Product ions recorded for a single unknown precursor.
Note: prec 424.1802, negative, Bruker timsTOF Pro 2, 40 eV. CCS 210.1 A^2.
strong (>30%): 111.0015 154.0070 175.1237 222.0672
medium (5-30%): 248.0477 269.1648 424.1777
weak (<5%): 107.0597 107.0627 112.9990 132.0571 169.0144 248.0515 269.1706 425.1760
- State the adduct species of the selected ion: [M-H]-
- Which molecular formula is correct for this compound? C24H28ClN3O2
- Top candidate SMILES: O=C(Nc1ccccc1N1CCCCC1)C1CCN(C(=O)c2ccc(Cl)cc2)CC1
